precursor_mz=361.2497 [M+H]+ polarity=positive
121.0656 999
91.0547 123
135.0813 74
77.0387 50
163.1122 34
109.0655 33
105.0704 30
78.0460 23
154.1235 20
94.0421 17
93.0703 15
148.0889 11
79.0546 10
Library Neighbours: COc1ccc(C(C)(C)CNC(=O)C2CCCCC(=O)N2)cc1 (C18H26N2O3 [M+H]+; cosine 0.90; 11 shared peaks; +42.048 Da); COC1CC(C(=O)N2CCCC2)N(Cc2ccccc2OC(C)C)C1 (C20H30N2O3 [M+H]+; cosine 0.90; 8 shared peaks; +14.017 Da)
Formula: C21H32N2O3
Diagnostic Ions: 91.0547 = benzyl/tropylium; 77.0387 = phenyl
Groups: amide; methoxy; tertiary amine; benzene ring; morpholine
Smiles: COc1ccc(C(NC(=O)CN2CCOC3(CCCC3)C2)C(C)C)cc1
Instrument: Bruker timsTOF Pro 2
Collision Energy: 60 eV
Ccs: 195.0
